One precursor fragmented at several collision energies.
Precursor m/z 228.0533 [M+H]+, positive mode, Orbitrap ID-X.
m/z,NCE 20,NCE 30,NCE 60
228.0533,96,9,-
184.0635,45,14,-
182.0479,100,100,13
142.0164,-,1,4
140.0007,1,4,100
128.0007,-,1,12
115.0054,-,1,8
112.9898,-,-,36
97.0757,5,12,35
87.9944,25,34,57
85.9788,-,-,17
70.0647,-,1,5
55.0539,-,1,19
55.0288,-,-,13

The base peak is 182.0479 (C8H9ClN3+) when the collision energy is low and 140.0007 (C5H3ClN3+) when it is high.
Can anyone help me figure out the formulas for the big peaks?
184.0635 C8H11ClN3+, 182.0479 C8H9ClN3+, 140.0007 C5H3ClN3+, 128.0007 C4H3ClN3+, 112.9898 C4H2ClN2+, 55.0539 C4H7+
Deduce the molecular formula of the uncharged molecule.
C9H10ClN3O2
Putative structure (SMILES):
O=C(O)c1nc(N2CCCC2)ncc1Cl
